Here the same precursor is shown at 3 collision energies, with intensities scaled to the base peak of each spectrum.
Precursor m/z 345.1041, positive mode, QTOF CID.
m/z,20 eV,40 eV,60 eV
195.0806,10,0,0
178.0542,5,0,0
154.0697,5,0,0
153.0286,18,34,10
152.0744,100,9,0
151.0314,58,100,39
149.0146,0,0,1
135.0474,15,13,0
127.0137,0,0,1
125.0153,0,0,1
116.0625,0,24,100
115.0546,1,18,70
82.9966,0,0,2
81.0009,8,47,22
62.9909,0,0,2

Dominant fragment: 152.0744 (C5H14NO2S+) at low energy, 116.0625 (C9H8+) at high energy.
- Which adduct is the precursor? [M+H]+
- Annotate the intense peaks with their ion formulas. 152.0744 C5H14NO2S+; 151.0314 C9H8Cl+; 135.0474 C5H11O2S+; 116.0625 C9H8+; 115.0546 C9H7+; 81.0009 CH5O2S+
- MolecularFormula: C15H21ClN2O3S
- Assigned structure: O=S(C)(=O)CCC(C)NC(=O)NC1CCc2cc(Cl)ccc21
